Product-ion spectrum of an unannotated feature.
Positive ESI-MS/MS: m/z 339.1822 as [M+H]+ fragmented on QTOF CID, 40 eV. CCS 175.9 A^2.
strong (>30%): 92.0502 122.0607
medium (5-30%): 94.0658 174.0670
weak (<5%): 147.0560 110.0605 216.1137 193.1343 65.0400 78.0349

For [M+H]+ the neutral molecule weighs 339.1822 - 1.0073 = 338.1749.
Accurate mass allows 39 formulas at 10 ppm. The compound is C19H22N4O2 (+1.9 ppm, 11 rings plus double bonds).
Going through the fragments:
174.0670 C9H8N3O+, loss of C10H15NO
147.0560 C8H7N2O+, loss of C11H16N2O
122.0607 C7H8NO+, loss of C12H15N3O
94.0658 C6H8N+, loss of C13H15N3O2
92.0502 C6H6N+, loss of C13H17N3O2
All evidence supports C19H22N4O2 with the connectivity COc1ncccc1CN(Cc1nc2ccccc2c(=O)[nH]1)C(C)C.
